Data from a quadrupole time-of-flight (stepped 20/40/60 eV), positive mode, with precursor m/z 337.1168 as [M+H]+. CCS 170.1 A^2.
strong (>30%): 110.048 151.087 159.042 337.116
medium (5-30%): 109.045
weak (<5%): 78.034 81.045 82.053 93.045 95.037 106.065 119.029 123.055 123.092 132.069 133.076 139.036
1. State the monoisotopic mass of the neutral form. 336.1086
2. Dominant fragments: 159.042 C8H6F3+, 110.048 C5H6N2O+, 109.045 C7H6F+
3. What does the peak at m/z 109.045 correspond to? C7H6F+
4. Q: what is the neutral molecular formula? C17H15F3N2O2
5. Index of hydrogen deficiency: 10
6. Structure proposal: CC1CN(C(=O)Cc2ccccc2C(F)(F)F)c2cccnc2O1
7. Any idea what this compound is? 1-{3-methyl-1H,2H,3H-pyrido[2,3-b][1,4]oxazin-1-yl}-2-[2-(trifluoromethyl)phenyl]ethan-1-one
